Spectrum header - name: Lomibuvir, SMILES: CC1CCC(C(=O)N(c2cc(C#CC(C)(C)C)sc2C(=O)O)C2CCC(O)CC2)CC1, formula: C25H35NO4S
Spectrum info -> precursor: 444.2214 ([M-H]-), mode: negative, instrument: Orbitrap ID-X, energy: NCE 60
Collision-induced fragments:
Mass = 120.9988 139.0583 147.0144 177.0612 178.0691 189.0612 204.0844 302.1574
intensity = 14 5 9 7 74 13 100 10
assignment = - - - [C10H11NS-] [C10H12NS-] [C11H11NS-] [C12H14NS-] [C18H24NOS-]
